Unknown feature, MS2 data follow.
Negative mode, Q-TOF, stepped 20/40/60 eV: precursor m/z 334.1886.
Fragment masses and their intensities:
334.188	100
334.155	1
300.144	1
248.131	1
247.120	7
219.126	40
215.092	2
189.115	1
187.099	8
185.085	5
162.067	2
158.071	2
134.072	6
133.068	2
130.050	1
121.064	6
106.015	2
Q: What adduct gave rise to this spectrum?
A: [M-H]-
Q: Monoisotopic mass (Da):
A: 335.1957
Q: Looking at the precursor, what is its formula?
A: C16H24N5O3-
Q: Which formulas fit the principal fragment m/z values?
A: 247.120 C12H15N4O2-; 219.126 C11H15N4O-; 187.099 C10H11N4-; 185.085 C10H9N4-; 134.072 C7H8N3-
Q: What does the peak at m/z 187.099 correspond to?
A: C10H11N4-
Q: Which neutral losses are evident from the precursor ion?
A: C4H9NO (morpholine) to 247.120
Q: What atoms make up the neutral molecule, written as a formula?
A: C16H25N5O3
Q: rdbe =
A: 7
Q: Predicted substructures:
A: amide; methoxy; tertiary amine; morpholine; pyrrolidine
Q: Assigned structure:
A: O1CCN(C(=O)CN2CC(OC)CC2c2nc(C3CC3)n[nH]2)CC1
Q: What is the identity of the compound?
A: 2-[(2S,4R)-2-(3-cyclopropyl-1H-1,2,4-triazol-5-yl)-4-methoxypyrrolidin-1-yl]-1-(morpholin-4-yl)ethan-1-one
